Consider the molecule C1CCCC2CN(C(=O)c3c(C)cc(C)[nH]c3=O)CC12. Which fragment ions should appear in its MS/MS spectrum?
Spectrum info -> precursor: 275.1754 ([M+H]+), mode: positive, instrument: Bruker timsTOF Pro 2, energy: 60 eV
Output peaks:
[
67.0544 [7%]
77.0386 [16%]
78.0342 [7%]
79.0548 [2%]
93.0580 [23%]
94.0658 [100%]
122.0614 [4%]
126.1283 [12%]
150.0555 [53%]
]
Ion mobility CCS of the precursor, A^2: 165.1
